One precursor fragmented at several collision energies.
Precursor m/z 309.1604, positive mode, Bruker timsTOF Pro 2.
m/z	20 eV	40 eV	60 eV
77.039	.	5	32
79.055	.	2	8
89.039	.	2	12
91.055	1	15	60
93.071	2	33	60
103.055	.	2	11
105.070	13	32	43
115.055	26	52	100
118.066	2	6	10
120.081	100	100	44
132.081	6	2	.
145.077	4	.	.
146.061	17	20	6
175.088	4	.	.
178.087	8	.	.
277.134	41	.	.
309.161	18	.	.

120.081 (C8H10N+) is most intense at low collision energy but is overtaken by 115.055 (C9H7+) at high collision energy.
ADDUCT: [M+H]+
FORMULA: C19H20N2O2
SMILES: c1cccc(CNC(=O)NCC#Cc2ccccc2)c1COC
